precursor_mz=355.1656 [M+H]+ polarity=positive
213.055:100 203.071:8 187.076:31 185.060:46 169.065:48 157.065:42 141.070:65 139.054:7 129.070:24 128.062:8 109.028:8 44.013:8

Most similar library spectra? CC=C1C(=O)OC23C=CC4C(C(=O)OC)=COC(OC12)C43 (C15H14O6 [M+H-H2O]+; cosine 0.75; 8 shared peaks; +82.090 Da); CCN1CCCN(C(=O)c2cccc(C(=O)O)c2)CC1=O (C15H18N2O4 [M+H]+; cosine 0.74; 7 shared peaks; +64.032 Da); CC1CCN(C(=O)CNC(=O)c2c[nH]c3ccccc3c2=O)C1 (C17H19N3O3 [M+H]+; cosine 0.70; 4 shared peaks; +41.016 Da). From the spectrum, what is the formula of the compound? C20H22N2O4. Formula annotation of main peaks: 213.055 C13H9O3+, 185.060 C12H9O2+, 169.065 C12H9O+, 157.065 C11H9O+, 141.070 C11H9+. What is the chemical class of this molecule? Biphenyls and derivatives. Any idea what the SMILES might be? c1cc(C(N)=O)cc(-c2cc(OC(=O)NC3CCCCC3)ccc2O)c1. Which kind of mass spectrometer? Orbitrap ID-X. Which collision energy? 60% (normalized).
